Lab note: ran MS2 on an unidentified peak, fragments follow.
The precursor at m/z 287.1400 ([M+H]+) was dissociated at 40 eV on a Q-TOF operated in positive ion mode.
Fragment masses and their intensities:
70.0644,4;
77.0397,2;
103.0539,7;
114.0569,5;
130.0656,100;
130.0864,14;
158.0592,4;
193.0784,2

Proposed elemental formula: C16H18N2O3. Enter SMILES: O=C(O)CC1CCCN1C(=O)Cc1c[nH]c2ccccc12.
